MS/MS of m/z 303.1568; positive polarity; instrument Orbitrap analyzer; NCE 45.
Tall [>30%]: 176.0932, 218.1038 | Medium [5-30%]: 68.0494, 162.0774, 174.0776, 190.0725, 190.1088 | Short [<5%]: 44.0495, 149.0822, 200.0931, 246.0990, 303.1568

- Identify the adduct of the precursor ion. [M+H]+
- MONOISOTOPIC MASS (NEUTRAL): 302.1491
- What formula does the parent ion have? C14H19N6O2+
- Can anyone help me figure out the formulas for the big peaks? 218.1038 C10H12N5O+, 190.1088 C9H12N5+, 190.0725 C8H8N5O+, 176.0932 C8H10N5+, 174.0776 C8H8N5+, 162.0774 C7H8N5+, 68.0494 C4H6N+
- Assign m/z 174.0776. C8H8N5+
- Neutral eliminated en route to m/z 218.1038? C4H7NO
- Which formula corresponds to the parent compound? C14H18N6O2
- How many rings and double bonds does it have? 9
- Please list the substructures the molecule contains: amide; aniline nitrogen; morpholine; pyrazole; pyrimidine
- Write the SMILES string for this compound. Cn1ncc2c(N3CCOC(C(=O)NC4CC4)C3)ncnc21
